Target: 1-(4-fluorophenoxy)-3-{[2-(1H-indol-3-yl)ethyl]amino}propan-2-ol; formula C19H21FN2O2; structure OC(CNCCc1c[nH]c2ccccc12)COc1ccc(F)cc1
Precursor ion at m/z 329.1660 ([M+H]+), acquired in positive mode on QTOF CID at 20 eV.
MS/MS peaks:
(132.0813,8) (C9H10N+); (144.0816,100); (198.0934,51) (C10H13FNO2+); (329.1663,34) (C19H22FN2O2+).
